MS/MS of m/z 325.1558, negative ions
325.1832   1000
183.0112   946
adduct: [M-H]-
neutral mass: 326.1630
candidate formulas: C19H22N2O3 (+0.1 ppm), C11H24ClFN6O2 (-0.8 ppm), C16H26ClF3O (+2.0 ppm), C14H22F4N2O2 (+4.1 ppm), C17H27O4P (-5.0 ppm); 20 CHNOPSFCl formulas within 5 ppm
formula: C19H22N2O3
instrument: Orbitrap ID-X
collision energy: stepped or merged NCE 20/45/60
